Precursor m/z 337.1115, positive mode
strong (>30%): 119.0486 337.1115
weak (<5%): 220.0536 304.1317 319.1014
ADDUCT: [M+H]+
FORMULA: C18H16N4OS
FRAGMENTS: 119.0486 C8H7O+
RDBE: 13
SMILES: Cc1ccc(C(=O)Nc2ccc(SCc3cccnc3)nn2)cc1
INSTRUMENT: Orbitrap ID-X
COLLISION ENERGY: 20% (normalized)
